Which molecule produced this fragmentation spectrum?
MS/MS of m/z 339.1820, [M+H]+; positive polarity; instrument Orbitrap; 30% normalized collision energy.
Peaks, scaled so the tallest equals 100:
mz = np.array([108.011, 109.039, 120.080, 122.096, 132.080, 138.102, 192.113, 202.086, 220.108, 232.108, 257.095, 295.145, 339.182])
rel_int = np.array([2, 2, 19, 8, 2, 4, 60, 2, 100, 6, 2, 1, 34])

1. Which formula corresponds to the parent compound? C19H22N4O2
2. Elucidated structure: Cc1ccc(N2CC(C(=O)Nc3c4c(nn3C)CCC4)CC2=O)cc1
